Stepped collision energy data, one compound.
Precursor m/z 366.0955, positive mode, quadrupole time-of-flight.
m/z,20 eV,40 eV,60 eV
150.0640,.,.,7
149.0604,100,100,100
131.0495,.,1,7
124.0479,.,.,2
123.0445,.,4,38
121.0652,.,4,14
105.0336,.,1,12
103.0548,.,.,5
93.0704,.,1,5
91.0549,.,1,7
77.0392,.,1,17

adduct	[M+H]+
formula	C16H19N3O3S2
smiles	CCN(Cc1ccc2c(c1)OCCO2)C(=O)CSc1nnc(C)s1
